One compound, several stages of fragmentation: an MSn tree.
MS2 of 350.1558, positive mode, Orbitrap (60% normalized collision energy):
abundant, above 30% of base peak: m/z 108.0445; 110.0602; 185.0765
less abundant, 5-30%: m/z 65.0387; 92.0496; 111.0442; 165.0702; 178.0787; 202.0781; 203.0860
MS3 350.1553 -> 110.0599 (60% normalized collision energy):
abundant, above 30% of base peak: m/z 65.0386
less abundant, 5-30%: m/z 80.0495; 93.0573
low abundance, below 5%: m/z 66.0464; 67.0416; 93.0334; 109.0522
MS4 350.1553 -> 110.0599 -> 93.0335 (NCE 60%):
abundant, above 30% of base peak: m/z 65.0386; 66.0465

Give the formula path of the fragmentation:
C22H21FNO2+ -(C16H13FO)-> C6H8NO+ -(H3N)-> C6H5O+
1. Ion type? [M+H]+
2. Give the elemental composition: C22H20FNO2
3. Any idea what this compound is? CMPD1
4. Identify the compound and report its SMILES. O=C(CCCc1ccc(-c2ccccc2F)cc1)Nc1ccc(O)cc1
